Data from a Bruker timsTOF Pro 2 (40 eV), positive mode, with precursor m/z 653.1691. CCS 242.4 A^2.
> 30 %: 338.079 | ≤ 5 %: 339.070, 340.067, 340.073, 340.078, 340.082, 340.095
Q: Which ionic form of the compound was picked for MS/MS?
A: [2M+Na]+
Q: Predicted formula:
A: C12H17N3O5S
Q: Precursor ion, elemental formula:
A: C24H34N6NaO10S2+
